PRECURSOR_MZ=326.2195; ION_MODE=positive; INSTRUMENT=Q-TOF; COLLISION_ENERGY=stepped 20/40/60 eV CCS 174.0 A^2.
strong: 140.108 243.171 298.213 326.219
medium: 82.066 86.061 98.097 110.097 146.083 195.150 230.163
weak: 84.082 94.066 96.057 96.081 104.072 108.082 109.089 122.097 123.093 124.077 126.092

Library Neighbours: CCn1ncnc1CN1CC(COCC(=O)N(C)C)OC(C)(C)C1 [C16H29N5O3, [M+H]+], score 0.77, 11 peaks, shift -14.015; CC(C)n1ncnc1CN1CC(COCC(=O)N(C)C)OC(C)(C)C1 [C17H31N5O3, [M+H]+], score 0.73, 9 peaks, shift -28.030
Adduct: [M+H]+
Formula: C15H27N5O3
Fragments: 243.171 C12H23N2O3+, 195.150 C11H19N2O+, 146.083 C6H12NO3+, 140.108 C8H14NO+, 110.097 C7H12N+, 98.097 C6H12N+, 86.061 C4H8NO+, 82.066 C5H8N+
Smiles: CN(C)C(=O)COCC1CN(Cc2cnnn2C)CC(C)(C)O1
